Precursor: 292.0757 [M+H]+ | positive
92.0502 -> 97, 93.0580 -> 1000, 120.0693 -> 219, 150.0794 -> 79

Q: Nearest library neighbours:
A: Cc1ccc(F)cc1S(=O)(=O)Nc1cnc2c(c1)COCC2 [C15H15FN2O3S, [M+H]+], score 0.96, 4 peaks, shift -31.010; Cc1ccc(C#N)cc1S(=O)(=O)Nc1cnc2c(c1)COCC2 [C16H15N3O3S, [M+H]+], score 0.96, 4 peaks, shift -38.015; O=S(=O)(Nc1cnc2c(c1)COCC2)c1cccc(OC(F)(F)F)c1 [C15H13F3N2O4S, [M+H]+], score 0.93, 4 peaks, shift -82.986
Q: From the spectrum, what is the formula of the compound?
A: C13H13N3O3S
Q: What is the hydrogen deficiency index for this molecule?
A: 9
Q: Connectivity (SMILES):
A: O=S(=O)(Nc1cnc2c(c1)COCC2)c1cccnc1
Q: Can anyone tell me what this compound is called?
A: N-{5H,7H,8H-pyrano[4,3-b]pyridin-3-yl}pyridine-3-sulfonamide
Q: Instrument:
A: Bruker timsTOF Pro 2
Q: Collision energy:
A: 60 eV
Q: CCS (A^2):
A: 166.5
